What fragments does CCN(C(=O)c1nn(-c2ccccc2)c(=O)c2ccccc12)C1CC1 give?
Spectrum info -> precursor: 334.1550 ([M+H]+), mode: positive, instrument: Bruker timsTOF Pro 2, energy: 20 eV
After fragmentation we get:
```text
334.1556[999]
249.0663[599]
163.0396[307]
117.0704[93]
112.0765[93]
221.0712[76]
220.0971[68]
84.0446[32]
```
